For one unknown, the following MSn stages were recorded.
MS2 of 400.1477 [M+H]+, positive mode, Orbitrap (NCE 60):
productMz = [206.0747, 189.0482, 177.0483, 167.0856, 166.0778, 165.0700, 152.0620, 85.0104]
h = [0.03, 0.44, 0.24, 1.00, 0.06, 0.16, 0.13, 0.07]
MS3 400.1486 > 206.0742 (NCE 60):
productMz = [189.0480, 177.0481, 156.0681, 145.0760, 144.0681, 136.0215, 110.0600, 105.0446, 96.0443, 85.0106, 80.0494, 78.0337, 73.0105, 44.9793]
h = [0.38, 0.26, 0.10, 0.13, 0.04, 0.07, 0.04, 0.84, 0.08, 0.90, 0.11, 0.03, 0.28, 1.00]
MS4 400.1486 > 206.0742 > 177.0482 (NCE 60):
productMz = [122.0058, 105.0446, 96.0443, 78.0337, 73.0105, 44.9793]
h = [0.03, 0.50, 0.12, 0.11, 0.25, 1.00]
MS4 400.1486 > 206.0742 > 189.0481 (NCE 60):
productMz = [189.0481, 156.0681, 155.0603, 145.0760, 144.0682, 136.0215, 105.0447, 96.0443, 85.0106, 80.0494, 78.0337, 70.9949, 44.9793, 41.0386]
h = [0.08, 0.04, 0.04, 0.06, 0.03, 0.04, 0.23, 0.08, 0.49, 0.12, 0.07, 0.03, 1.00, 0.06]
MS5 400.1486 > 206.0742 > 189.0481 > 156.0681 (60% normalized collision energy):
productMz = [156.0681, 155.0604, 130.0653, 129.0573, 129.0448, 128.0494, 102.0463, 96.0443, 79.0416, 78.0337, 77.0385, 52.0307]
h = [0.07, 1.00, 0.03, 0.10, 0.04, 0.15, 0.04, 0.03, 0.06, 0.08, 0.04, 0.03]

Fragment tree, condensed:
C24H22N3OS+ -(C14H10O)-> C10H12N3S+ -(CH3N)-> C9H9N2S+
C24H22N3OS+ -(C14H10O)-> C10H12N3S+ -(H3N)-> C10H9N2S+ -(HS)-> C10H8N2+
{"formula": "C24H21N3OS", "class": "Benzene and substituted derivatives / Diphenylmethanes", "smiles": "O=C(NCCc1csc(-c2ccccn2)n1)C(c1ccccc1)c1ccccc1"}
